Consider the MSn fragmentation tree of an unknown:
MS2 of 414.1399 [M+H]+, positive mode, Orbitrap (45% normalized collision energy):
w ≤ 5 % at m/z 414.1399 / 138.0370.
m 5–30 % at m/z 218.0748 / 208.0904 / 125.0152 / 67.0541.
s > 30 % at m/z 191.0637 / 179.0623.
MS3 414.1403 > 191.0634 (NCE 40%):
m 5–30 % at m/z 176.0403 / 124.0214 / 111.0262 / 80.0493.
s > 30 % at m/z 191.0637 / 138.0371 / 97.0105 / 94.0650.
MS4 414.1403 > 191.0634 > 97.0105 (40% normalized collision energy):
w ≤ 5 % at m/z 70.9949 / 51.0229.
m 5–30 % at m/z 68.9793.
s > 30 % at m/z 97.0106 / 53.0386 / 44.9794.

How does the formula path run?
C22H25ClN3OS+ -(C12H14ClNO)-> C10H11N2S+
Formula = C22H24ClN3OS
Smiles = Cn1cc(-c2cccs2)nc1CCNC(=O)C1(c2ccc(Cl)cc2)CCCC1
